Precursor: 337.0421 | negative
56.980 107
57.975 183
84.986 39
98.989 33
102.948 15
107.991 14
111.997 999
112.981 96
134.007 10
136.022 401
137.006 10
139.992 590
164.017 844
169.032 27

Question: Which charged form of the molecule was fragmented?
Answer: [M-H]-
Question: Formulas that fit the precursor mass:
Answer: C13H17ClF2N2S2 (+1.2 ppm), C12H10N4O8 (-1.4 ppm), C9H19FO8S2 (-3.4 ppm), C13H14N4O3S2 (-4.0 ppm), C16H7F5N2O (+4.5 ppm); 62 CHNOPSFCl formulas within 5 ppm
Question: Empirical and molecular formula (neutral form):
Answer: C13H14N4O3S2
Question: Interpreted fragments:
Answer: 164.017 C8H6NOS-; 139.992 C4H2N3OS-; 136.022 C7H6NS-; 111.997 C3H2N3S-; 98.989 C2HN3S-; 84.986 C2HN2S-; 57.975 CNS-; 56.980 C2HS-
Question: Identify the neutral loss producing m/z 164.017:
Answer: C5H7N3O2S
Question: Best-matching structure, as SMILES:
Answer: COC(=O)c1c(NC(=O)CSc2ncn[nH]2)sc2c1CCC2
Question: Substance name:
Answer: methyl 2-{[(1H-1,2,4-triazol-3-ylsulfanyl)acetyl]amino}-5,6-dihydro-4H-cyclopenta[b]thiophene-3-carboxylate
Question: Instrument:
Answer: Orbitrap ID-X
Question: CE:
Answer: 60% (normalized)
